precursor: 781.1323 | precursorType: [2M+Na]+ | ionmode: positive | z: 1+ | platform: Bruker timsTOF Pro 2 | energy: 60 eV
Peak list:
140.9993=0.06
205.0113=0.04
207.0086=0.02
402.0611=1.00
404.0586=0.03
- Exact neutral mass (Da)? 379.0712
- Empirical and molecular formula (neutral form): C18H18FNO3S2
- SMILES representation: C=CCN(C(=O)c1ccc(-c2ccccc2F)s1)C1CCS(=O)(=O)C1
